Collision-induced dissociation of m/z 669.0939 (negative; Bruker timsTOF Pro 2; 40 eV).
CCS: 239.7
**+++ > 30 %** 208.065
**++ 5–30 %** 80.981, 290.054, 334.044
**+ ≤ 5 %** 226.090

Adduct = [2M-H]-
Formula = C12H17NO6S2
Smiles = COCCC1COCCN1S(=O)(=O)c1cc(C(=O)O)cs1
